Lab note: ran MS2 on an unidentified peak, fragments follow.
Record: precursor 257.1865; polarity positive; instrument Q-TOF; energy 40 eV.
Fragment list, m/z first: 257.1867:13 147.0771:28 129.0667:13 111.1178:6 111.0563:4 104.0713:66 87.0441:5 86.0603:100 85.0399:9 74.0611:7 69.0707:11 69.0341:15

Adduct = [M+H]+
Neutral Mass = 256.1787
Precursor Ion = C13H25N2O3+
Fragments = 147.0771 C5H11N2O3+, 129.0667 C5H9N2O2+, 104.0713 C4H10NO2+, 86.0603 C4H8NO+, 69.0341 C4H5O+
Formula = C13H24N2O3
Rdbe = 3
Groups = alcohol; urea
Smiles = N(CC1CCCCCC1)C(=O)NC1COCC1O
